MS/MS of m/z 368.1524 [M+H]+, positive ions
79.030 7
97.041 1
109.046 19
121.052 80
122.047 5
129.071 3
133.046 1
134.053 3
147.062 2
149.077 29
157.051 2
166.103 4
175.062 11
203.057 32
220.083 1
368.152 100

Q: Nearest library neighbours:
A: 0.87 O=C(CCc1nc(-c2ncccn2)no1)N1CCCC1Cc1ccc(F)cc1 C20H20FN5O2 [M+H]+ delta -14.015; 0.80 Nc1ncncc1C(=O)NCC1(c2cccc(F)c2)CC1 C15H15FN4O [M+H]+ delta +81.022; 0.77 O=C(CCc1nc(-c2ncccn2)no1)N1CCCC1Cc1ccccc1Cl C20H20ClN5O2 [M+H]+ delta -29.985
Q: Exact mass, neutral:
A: 367.1445
Q: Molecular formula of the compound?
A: C19H18FN5O2
Q: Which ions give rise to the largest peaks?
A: 203.057 C9H7N4O2+, 166.103 C10H13FN+, 149.077 C10H10F+, 134.053 C9H7F+, 109.046 C7H6F+
Q: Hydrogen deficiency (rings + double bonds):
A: 13
Q: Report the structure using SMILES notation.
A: O=C(CCc1nc(-c2ncccn2)no1)N1CCCC1c1cccc(F)c1
Q: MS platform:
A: Bruker timsTOF Pro 2
Q: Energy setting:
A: stepped 20/40/60 eV
Q: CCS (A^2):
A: 187.3
